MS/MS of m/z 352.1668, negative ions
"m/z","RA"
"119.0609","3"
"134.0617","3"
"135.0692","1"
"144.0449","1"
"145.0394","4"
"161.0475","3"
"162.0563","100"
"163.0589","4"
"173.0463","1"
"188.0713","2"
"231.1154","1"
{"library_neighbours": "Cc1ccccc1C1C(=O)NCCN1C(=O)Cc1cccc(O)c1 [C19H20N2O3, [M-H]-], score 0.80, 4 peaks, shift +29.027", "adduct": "[M-H]-", "candidate_formulas": "C20H23N3O3 (+0.4 ppm), C12H24F5N3O3 (+0.8 ppm), C18H22F3N3O (+7.3 ppm); 46 CHNOPSFCl formulas within 10 ppm", "formula": "C20H23N3O3", "rdbe": "11", "smiles": "COc1c(C)ccc(NC(=O)C2CCCN2C(=O)c2ccccn2)c1C", "instrument": "Bruker timsTOF Pro 2", "collision_energy": "60 eV", "ccs": "186.9"}
